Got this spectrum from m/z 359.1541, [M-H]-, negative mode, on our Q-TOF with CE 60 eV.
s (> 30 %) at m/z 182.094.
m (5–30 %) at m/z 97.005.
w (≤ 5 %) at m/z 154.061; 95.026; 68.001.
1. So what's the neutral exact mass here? 360.1620
2. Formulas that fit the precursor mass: C18H24N4O2S (-1.7 ppm), C16H18F2N8 (-2.4 ppm), C11H29N4O5PS (+4.9 ppm); 75 CHNOPSFCl formulas within 10 ppm
3. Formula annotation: C18H24N4O2S
4. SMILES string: CCN1CCOC(C(=O)Nc2nnc(C(C)(C)c3ccccc3)s2)C1
